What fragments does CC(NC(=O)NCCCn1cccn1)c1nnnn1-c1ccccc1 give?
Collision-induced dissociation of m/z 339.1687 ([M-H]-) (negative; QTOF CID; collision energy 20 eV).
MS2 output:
strong (>30%): 188.0951 [C9H10N5-]
medium (5-30%): 92.0513 [C6H6N-] 117.0466 243.1242 339.1691 [C16H19N8O-]
weak (<5%): 296.1513
CCS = 181.1
